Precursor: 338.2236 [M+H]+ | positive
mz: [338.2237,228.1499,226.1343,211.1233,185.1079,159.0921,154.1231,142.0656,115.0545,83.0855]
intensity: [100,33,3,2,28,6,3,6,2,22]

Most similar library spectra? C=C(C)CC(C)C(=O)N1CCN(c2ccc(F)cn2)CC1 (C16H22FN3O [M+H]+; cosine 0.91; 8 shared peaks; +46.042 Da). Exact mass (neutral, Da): 337.2154. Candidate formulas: C21H27N3O (+2.7 ppm), C11H28FN9S (-2.7 ppm), C15H29F2N3O3 (-4.1 ppm), C16H27F4N3 (+6.6 ppm), C15H32ClN3O3 (+9.2 ppm); 17 CHNOPSFCl formulas within 10 ppm. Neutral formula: C21H27N3O. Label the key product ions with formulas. 228.1499 C14H18N3+; 185.1079 C12H13N2+; 83.0855 C6H11+. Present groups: amide, benzene ring, pyridine, piperazine. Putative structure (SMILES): Cc1cc(N2CCN(C(=O)C3CCCCC3)CC2)nc2ccccc12. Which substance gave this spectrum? 2-(4-cyclohexanecarbonylpiperazin-1-yl)-4-methylquinoline. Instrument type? Bruker timsTOF Pro 2. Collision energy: stepped 20/40/60 eV. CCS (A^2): 185.3.
